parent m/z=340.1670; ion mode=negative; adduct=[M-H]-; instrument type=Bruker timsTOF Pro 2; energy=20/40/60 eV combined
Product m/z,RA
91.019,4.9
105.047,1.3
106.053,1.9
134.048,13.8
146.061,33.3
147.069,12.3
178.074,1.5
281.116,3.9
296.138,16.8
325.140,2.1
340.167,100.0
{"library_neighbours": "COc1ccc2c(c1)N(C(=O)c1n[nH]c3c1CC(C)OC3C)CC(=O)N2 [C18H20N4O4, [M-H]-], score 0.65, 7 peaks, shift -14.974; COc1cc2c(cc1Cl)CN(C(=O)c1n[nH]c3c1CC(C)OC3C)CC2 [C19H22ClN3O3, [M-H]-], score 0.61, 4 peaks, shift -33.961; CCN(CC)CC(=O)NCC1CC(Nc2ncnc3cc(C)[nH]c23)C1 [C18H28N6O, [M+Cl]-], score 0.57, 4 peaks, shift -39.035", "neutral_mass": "341.1739", "candidate_formulas": "C10H25FN7O3P (+0.7 ppm), C19H23N3O3 (+1.0 ppm), C12H23N9OS (-1.0 ppm), C9H21F6N7 (-5.8 ppm), C12H28N3O6P (+7.9 ppm); 42 CHNOPSFCl formulas within 10 ppm", "formula": "C19H23N3O3", "smiles": "COc1ccc2c(c1)CCCN2C(=O)c1n[nH]c2c1CC(C)OC2C"}
